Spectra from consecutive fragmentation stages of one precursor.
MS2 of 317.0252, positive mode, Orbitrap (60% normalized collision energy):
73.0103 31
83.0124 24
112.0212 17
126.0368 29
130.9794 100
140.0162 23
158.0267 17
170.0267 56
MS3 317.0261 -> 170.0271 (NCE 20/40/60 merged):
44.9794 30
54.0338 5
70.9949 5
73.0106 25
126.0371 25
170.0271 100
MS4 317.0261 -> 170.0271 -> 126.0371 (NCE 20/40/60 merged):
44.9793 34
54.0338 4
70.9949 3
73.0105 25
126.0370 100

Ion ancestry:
C11H13N2O5S2+ -(C4H5NO3S)-> C7H8NO2S+ -(CO2)-> C6H8NS+
ADDUCT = [M+H]+
FORMULA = C11H12N2O5S2
SMILES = Cc1nc(CCNS(=O)(=O)c2ccoc2)sc1C(=O)O
